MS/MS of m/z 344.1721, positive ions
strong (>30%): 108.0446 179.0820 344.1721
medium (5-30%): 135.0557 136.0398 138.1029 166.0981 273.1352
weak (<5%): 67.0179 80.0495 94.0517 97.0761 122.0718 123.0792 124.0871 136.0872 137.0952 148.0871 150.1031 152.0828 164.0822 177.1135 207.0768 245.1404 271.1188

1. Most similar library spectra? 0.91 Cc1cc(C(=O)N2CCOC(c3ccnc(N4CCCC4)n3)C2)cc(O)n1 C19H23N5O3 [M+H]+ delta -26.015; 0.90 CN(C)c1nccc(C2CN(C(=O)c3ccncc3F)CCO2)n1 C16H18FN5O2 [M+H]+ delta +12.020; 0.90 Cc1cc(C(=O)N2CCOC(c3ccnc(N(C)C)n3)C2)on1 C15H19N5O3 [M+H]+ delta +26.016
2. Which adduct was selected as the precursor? [M+H]+
3. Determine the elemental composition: C17H21N5O3
4. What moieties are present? amide, pyridine, morpholine, pyrimidine
5. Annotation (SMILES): Cc1cc(C(=O)N2CCOC(c3ccnc(N(C)C)n3)C2)cc(O)n1
6. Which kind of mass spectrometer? Bruker timsTOF Pro 2
7. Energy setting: stepped 20/40/60 eV
8. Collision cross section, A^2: 179.9
